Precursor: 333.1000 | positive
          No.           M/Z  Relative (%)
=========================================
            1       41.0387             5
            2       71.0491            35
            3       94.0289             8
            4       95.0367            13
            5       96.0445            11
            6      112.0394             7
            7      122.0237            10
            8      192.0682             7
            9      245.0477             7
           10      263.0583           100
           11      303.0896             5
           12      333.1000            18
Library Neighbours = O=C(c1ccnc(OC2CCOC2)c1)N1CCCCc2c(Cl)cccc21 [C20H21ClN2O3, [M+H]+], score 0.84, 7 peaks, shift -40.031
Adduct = [M+H]+
Formula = C17H17ClN2O3
Precursor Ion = C17H18ClN2O3+
Fragments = 263.0583 C13H12ClN2O2+, 96.0445 C5H6NO+, 71.0491 C4H7O+
Rdbe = 10
Smiles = Cc1ccc(Cl)cc1NC(=O)c1ccnc(OC2CCOC2)c1
Instrument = Orbitrap ID-X
Collision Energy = NCE 20/30/60 merged
